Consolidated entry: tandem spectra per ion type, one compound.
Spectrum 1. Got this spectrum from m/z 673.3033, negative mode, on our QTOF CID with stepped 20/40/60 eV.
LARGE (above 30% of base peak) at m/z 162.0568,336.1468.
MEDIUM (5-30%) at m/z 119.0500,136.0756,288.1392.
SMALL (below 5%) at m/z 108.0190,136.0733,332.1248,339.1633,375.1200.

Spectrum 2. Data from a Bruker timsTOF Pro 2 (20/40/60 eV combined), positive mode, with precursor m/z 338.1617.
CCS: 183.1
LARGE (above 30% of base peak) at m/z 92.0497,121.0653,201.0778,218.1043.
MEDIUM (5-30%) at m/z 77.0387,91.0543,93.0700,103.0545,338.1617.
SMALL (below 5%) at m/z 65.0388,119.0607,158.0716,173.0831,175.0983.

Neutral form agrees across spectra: 337.1553 from 673.3033 as [2M-H]-; 337.1544 from 338.1617 as [M+H]+.
formula	C18H19N5O2
fragments	from the [M+H]+ precursor, 218.1043 C10H12N5O+; 201.0778 C10H9N4O+; 121.0653 C8H9O+; 92.0497 C6H6N+; 77.0387 C6H5+
smiles	c1ccc(C(C)NC(=O)Nc2cnn(Cc3ccccn3)c2)cc1O
